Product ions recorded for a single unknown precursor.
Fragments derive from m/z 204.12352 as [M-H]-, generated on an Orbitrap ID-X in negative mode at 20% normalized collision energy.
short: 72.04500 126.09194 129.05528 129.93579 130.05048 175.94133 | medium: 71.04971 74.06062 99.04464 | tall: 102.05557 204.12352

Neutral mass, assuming [M-H]-: 204.12352 + 1.0073 = 205.1308 Da.
Accurate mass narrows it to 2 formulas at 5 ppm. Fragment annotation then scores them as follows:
C9H19NO4 -3.0 ppm, 94%
C10H20FNS +3.6 ppm, 0%
C10H20FNS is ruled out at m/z 102.05557, a fragment that C9H19NO4 explains as C4H8NO2-.
Taking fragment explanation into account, C9H19NO4 ranks highest (-3.0 ppm; RDBE 1).
Top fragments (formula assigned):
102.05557 C4H8NO2-, loss of C5H10O2
99.04464 C5H7O2-, loss of C4H11NO2
74.06062 C3H8NO-, loss of C6H10O3
71.04971 C4H7O-, loss of C5H11NO3
The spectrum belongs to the C9H19NO4 compound CC(C)(CO)C(O)C(=O)NCCCO.
Which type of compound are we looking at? Lipids and lipid-like molecules > Fatty Acyls > Fatty amides
